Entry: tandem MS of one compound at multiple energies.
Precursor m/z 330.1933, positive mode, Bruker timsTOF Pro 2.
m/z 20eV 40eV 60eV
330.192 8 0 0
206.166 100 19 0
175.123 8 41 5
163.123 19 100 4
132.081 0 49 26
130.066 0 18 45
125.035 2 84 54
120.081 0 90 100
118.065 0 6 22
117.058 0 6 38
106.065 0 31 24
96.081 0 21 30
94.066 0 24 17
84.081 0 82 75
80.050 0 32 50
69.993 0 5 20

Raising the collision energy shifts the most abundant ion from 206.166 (C12H20N3+) to 120.081 (C8H10N+).
Q: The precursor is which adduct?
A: [M+H]+
Q: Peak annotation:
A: 206.166 C12H20N3+, 175.123 C11H15N2+, 163.123 C10H15N2+, 132.081 C9H10N+, 130.066 C9H8N+, 125.035 C5H5N2O2+, 120.081 C8H10N+, 118.065 C8H8N+
Q: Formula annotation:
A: C17H23N5O2
Q: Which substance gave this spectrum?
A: 3-methyl-1-(5-methyl-1,2-oxazol-3-yl)-3-{[(2R,3S)-1-methyl-2-(pyridin-3-yl)pyrrolidin-3-yl]methyl}urea
Q: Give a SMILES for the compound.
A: Cc1cc(NC(=O)N(C)CC2CCN(C)C2c2cccnc2)no1
